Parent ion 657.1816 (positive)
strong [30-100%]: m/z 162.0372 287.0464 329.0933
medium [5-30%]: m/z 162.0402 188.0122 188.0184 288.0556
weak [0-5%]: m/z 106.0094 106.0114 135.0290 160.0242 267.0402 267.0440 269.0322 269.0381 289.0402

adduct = [2M+H]+
neutral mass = 328.0857
formula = C15H15F3N2OS
precursor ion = C30H31F6N4O2S2+
fragments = 329.0933 C15H16F3N2OS+, 287.0464 C12H10F3N2OS+, 267.0402 C12H9F2N2OS+, 162.0372 C9H8NS+
groups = amide, benzene ring, thiazole, trifluoromethyl
smiles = CC(C)N(CC(F)(F)F)C(=O)c1ccc(-c2cscn2)cc1
instrument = Bruker timsTOF Pro 2
collision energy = 60 eV
